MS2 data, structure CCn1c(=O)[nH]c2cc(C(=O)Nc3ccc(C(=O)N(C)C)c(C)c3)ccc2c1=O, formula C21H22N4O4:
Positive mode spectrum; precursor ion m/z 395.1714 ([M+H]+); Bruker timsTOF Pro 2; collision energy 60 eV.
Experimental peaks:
72.0444:100 105.0449:17 107.0495:30 118.0292:54 133.0402:42 134.0605:49 135.0446:44 145.0169:17 161.0352:61 161.0713:49 189.0663:88 217.0617:98
